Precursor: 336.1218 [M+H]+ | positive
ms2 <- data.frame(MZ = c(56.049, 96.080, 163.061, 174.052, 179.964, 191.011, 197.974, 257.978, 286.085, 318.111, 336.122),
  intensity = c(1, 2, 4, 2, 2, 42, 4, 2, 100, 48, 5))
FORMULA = C15H17F4NO3
FRAGMENTS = 318.111 C15H16F4NO2+, 286.085 C14H12F4NO+, 191.011 C8H3F4O+
RDBE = 6
SMILES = COCC1(O)CCN(C(=O)c2cc(C(F)(F)F)ccc2F)CC1
INSTRUMENT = Orbitrap ID-X
COLLISION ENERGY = NCE 20
